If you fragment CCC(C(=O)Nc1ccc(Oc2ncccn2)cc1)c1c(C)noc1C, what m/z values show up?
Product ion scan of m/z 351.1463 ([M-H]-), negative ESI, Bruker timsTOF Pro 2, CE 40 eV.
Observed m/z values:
MZ: [94.0646, 97.0645, 120.0815, 134.0235, 136.0406, 138.0931]
i: [18, 28, 100, 41, 20, 33]
